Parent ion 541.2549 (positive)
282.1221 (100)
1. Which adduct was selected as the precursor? [2M+Na]+
2. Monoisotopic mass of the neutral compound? 259.1321
3. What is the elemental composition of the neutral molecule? C14H17N3O2
4. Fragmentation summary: 282.1221 C14H17N3NaO2+
5. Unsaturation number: 8
6. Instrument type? Bruker timsTOF Pro 2
7. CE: 20 eV
8. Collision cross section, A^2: 215.0
